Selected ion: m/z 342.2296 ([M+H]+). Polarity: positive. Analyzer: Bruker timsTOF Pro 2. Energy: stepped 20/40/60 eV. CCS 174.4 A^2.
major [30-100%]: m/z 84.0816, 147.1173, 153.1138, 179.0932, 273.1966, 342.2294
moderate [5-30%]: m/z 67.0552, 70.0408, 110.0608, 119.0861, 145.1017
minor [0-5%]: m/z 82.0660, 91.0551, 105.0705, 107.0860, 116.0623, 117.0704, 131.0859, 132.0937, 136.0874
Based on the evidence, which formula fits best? C19H27N5O. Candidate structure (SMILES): Cc1cc(C)c(CCNC(=O)N2CCC(n3cncn3)CC2)c(C)c1.
